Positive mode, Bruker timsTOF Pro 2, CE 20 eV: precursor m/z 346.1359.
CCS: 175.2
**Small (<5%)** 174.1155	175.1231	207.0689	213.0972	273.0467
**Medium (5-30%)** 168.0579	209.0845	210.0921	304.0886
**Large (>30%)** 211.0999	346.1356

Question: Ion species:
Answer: [M+H]+
Question: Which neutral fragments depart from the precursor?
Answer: C3H6 (propene) to 304.0886
Question: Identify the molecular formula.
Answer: C15H24ClN3O2S
Question: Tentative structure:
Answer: Cc1cccc(Cl)c1N1CCN(S(=O)(=O)N(C)C(C)C)CC1
Question: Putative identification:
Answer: 4-(2-chloro-6-methylphenyl)-N-methyl-N-(propan-2-yl)piperazine-1-sulfonamide
